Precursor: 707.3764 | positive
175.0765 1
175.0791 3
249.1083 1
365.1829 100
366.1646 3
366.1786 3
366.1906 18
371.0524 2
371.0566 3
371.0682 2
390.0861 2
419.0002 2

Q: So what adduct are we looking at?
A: [2M+Na]+
Q: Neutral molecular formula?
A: C20H26N2O3
Q: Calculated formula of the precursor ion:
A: C40H52N4NaO6+
Q: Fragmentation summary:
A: 365.1829 C20H26N2NaO3+
Q: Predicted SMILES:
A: COc1ccccc1C1CC1C(=O)NC1CCN(C(=O)C2CC2)CC1
Q: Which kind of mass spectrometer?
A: Bruker timsTOF Pro 2
Q: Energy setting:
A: 60 eV
Q: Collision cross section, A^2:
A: 258.0
